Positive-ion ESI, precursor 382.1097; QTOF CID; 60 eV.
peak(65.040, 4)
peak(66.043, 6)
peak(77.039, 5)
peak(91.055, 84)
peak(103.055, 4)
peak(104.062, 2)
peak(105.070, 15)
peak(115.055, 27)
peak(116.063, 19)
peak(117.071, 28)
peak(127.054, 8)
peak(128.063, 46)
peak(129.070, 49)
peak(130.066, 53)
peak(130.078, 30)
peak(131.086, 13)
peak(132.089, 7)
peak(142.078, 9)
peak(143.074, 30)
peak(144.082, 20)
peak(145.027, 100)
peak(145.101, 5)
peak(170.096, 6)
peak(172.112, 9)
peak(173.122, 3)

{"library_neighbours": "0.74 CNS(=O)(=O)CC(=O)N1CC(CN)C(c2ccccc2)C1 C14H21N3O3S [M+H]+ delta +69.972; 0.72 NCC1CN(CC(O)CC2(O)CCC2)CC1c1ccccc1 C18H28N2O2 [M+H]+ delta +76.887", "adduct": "[M+H-H2O]+", "neutral_mass": "399.1116", "formula": "C19H20F3NO3S", "precursor_ion": "C19H19F3NO2S+", "fragments": "172.112 C12H14N+; 170.096 C12H12N+; 145.101 C11H13+; 145.027 C7H4F3+; 91.055 C7H7+", "diagnostic_ions": "91.055 = benzyl/tropylium", "name": "N-benzyl-N-(1-cyclopropyl-2-hydroxyethyl)-2-(trifluoromethyl)benzene-1-sulfonamide", "smiles": "O=S(=O)(c1ccccc1C(F)(F)F)N(Cc1ccccc1)C(CO)C1CC1"}
